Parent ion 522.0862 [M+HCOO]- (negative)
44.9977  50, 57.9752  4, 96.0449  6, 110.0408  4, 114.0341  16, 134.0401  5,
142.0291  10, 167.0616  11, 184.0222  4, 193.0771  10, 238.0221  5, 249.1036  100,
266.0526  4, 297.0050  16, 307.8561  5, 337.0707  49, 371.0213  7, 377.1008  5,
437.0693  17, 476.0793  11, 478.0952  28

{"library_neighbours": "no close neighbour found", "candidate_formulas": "C21H15F4N5O2S (-0.5 ppm), C19H20N5O6PS (+1.7 ppm), C16H18F6N3O5P (-1.7 ppm), C17H18ClF2N5O7 (+3.6 ppm), C18H17Cl2F4N7 (+4.5 ppm); 205 CHNOPSFCl formulas within 5 ppm", "formula": "C21H15F4N5O2S", "fragments": "478.0952 C21H16F4N5O2S-, 476.0793 C21H14F4N5O2S-, 184.0222 C11H6NS-, 96.0449 C5H6NO-, 57.9752 CNS-", "class": "Imidazolidines", "groups": "amide, lactam, aniline nitrogen, nitrile, benzene ring, pyridine, trifluoromethyl", "smiles": "CNC(=O)c1ccc(N2C(=S)N(c3cnc(C#N)c(C(F)(F)F)c3)C(=O)C23CCC3)cc1F", "name": "apalutamide", "instrument": "Orbitrap ID-X", "collision_energy": "stepped or merged NCE 15/20/60"}
